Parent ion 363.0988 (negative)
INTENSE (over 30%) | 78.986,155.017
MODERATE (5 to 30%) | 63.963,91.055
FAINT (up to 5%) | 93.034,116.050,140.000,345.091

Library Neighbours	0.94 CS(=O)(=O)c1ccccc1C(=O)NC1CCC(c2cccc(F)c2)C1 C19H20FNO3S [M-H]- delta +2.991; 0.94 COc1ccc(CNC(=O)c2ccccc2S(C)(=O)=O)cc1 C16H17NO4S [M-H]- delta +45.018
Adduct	[M-H]-
Formula	C15H19F3N2O3S
Precursor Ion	C15H18F3N2O3S-
Fragments	155.017 C7H7O2S-, 78.986 CH3O2S-, 63.963 O2S-
Smiles	CS(=O)(=O)c1ccccc1C(=O)NC1CCN(CC(F)(F)F)CC1
Instrument	Bruker timsTOF Pro 2
Collision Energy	40 eV
Ccs	188.7
